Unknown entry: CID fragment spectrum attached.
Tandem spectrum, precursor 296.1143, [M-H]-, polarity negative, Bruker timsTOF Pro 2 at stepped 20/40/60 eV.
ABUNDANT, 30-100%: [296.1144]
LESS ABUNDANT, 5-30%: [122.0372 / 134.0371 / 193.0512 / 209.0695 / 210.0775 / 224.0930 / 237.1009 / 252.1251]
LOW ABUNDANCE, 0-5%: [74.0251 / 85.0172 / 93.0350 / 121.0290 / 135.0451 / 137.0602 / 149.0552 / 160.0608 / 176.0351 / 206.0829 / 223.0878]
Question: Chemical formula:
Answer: C14H19NO6
Question: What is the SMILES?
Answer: CCOCC(=O)NC(Cc1ccc(O)c(OC)c1)C(=O)O
